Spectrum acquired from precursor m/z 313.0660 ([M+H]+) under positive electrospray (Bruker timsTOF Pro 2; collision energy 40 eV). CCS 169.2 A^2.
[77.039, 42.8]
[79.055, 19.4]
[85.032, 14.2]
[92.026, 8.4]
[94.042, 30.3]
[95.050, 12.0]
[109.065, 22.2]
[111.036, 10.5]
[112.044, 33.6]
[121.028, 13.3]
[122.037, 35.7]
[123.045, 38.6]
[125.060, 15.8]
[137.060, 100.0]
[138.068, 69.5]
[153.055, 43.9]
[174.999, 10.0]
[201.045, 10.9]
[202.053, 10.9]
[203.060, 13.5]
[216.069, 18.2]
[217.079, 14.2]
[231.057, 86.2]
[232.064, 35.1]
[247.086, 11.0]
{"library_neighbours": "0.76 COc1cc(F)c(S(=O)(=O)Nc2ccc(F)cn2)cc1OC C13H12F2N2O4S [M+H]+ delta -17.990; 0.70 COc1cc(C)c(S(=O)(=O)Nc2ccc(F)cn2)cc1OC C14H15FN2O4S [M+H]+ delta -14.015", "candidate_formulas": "C8H8F4N6O3 (-2.2 ppm), C13H13FN2O4S (+2.3 ppm), C9H18ClN4O2PS (+3.4 ppm), C11H15F2O6P (+4.1 ppm), C14H6F2N6O (+5.2 ppm); 76 CHNOPSFCl formulas within 10 ppm", "formula": "C13H13FN2O4S", "fragments": "174.999 C5H4FN2O2S+; 137.060 C8H9O2+; 122.037 C7H6O2+; 121.028 C7H5O2+; 111.036 C5H4FN2+; 109.065 C7H9O+; 92.026 C6H4O+", "smiles": "COc1ccc(S(=O)(=O)Nc2ccc(F)cn2)cc1OC", "name": "N-(5-fluoropyridin-2-yl)-3,4-dimethoxybenzene-1-sulfonamide"}
